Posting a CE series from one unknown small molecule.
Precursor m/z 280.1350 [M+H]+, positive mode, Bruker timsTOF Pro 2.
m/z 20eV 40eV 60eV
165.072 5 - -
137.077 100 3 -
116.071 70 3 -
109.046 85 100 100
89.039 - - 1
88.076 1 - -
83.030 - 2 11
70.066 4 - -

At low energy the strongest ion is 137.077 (C9H10F+), but at high energy 109.046 (C7H6F+) outgrows it.
Fragments: 137.077 C9H10F+; 116.071 C5H10NO2+; 109.046 C7H6F+
Formula: C15H18FNO3
Smiles: CC(Cc1ccccc1F)C(=O)N(CC(=O)O)C1CC1
